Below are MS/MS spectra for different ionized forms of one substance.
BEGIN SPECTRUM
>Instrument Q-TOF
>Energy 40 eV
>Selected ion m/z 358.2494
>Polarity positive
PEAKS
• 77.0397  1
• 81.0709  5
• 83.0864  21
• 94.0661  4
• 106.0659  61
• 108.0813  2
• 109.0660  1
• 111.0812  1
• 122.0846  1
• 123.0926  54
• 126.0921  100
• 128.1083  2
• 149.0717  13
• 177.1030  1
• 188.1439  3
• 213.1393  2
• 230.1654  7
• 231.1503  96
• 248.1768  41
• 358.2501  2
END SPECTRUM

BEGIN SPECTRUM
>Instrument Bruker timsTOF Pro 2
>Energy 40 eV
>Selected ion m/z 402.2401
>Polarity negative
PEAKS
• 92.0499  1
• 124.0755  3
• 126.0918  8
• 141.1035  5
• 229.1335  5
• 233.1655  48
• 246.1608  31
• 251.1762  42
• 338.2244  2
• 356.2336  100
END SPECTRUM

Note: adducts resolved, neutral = 357.2421 from 358.2494 as [M+H]+, 357.2419 from 402.2401 as [M+HCOO]-.
Q: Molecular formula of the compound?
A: C21H31N3O2
Q: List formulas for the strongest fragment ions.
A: from the [M+H]+ precursor, 248.1768 C14H22N3O+; 231.1503 C14H19N2O+; 126.0921 C7H12NO+; 123.0926 C7H11N2+; 106.0659 C7H8N+
Q: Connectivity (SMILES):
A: Cc1cnccc1CNC(=O)C1CCC(NC(=O)CC2CCCC2)CC1
